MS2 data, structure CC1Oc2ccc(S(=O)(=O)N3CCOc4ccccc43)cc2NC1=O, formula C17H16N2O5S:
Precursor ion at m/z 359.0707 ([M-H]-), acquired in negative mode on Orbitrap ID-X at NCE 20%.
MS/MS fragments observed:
79.9566 | 3 = O3S-
108.0082 | 3
109.0160 | 2
161.0470 | 62
164.0341 | 6
177.0417 | 5
225.0085 | 65 = C9H7NO4S-
359.0683 | 100 = C17H15N2O5S-
